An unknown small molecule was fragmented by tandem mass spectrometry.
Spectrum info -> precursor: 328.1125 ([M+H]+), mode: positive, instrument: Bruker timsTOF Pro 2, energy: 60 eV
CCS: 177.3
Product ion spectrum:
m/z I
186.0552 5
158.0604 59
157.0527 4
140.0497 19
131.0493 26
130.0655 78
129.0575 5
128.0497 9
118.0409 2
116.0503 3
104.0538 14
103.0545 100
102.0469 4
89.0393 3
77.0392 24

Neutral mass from [M+H]+: 328.1125 - 1.0073 = 327.1052 Da.
Formula: C17H17N3O2S, +3.3 ppm, RDBE 11 (one of 58 candidates at 10 ppm).
Fragment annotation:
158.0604 C10H8NO+, loss of C7H10N2OS
140.0497 C10H6N+, loss of C7H12N2O2S
130.0655 C9H8N+, loss of C8H10N2O2S
128.0497 C9H6N+, loss of C8H12N2O2S
77.0392 C6H5+, loss of C11H13N3O2S
Parts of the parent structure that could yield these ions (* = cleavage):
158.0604 *c1ccc(-c2ccco2)nc1C
Answer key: 6-(furan-2-yl)-N,2-dimethyl-N-[(2-methyl-1,3-thiazol-4-yl)methyl]pyridine-3-carboxamide (C17H17N3O2S); SMILES Cc1nc(CN(C)C(=O)c2ccc(-c3ccco3)nc2C)cs1
